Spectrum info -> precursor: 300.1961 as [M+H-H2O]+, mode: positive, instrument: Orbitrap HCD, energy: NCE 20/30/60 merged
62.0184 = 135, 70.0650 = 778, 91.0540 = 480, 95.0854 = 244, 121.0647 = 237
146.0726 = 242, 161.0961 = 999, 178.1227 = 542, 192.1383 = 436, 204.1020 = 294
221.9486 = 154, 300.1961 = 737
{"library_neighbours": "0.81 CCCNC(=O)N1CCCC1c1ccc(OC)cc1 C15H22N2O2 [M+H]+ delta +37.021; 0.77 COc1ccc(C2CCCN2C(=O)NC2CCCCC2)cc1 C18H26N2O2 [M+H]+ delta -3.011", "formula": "C19H27NO3", "smiles": "COc1ccccc1C1CCCN1C(=O)CC1(O)CCCCC1"}
